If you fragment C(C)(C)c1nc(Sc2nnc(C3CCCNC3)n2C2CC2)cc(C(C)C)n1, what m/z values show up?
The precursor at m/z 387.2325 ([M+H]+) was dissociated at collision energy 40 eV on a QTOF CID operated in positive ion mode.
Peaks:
strong (>30%): 387.2335 [C20H31N6S+] 331.1707 [C16H23N6S+] 346.1946 [C17H26N6S+]
medium (5-30%): 345.1873 [C17H25N6S+] 273.2090 318.1635 [C15H22N6S+] 303.1412 [C14H19N6S+] 271.1923 246.1971 208.0908 [C10H14N3S+]
weak (<5%): 180.1510 218.1662
Collision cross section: 192.1
